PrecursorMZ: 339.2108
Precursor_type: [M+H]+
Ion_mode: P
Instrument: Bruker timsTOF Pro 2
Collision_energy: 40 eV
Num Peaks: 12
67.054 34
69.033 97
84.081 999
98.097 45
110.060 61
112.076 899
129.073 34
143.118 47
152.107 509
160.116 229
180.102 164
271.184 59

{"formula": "C18H30N2O2S", "smiles": "CN(C(=O)C1CCCN(C(=O)C2CC2)C1)C1CCC(SCC)C1"}
